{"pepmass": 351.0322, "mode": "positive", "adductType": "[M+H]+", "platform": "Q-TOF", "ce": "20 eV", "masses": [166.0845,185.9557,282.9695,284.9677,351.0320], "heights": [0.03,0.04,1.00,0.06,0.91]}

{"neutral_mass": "350.0242", "precursor_ion": "C13H15BrF3N2O+", "fragments": "282.9695 C8H7BrF3N2O+, 185.9557 C6H5BrNO+", "formula": "C13H14BrF3N2O", "rdbe": "6", "groups": "amide; pyridine; trifluoromethyl; aryl bromide", "smiles": "CC(C1CC1)N(CC(F)(F)F)C(=O)c1cncc(Br)c1"}
